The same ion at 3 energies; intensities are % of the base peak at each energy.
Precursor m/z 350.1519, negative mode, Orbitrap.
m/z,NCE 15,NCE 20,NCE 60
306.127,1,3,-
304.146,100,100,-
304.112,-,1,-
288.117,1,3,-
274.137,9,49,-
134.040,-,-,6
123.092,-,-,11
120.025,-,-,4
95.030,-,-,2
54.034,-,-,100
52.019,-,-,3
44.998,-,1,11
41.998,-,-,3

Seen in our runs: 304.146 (C16H19FN3O2-) tops the low-energy scan, 54.034 (C3H4N-) tops the high-energy scan.
What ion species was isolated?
[M+HCOO]-
Fragment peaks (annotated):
304.146 C16H19FN3O2-, 274.137 C15H17FN3O-, 123.092 C7H11N2-, 54.034 C3H4N-
What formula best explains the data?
C16H20FN3O2
Predicted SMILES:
CC(C)c1cc(C(=O)NC(CO)c2ccc(F)cc2)n(C)n1
